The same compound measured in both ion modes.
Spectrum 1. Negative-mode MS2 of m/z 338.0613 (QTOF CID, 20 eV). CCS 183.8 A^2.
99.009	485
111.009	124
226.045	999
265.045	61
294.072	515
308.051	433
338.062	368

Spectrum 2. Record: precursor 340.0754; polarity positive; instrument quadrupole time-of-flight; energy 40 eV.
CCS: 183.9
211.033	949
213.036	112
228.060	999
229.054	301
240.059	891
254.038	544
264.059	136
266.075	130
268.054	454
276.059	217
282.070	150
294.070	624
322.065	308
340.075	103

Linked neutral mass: 339.0686 from 338.0613 as [M-H]-, 339.0681 from 340.0754 as [M+H]+
Formula	C17H13N3O3S
Fragments	from the [M-H]- precursor, 308.051 C16H10N3O2S-, 294.072 C16H12N3OS-, 226.045 C12H8N3S-, 111.009 C5H3O3-, 99.009 C4H3O3-
Smiles	O=C1CC(C(=O)Nc2ccc(-c3nc4ccccc4s3)cn2)CO1
